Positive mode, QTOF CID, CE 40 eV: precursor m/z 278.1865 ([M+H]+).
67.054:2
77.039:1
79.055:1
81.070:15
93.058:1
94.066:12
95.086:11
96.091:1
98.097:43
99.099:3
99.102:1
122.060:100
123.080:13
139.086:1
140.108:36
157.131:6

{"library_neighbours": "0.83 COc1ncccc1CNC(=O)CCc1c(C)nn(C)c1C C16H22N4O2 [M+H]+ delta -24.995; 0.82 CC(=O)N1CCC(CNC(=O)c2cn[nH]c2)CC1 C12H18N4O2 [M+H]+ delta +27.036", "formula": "C15H23N3O2", "precursor_ion": "C15H24N3O2+", "groups": "amide", "smiles": "Cc1cc(C)c(C(=O)NC2(CC(N)=O)CCCCC2)[nH]1"}
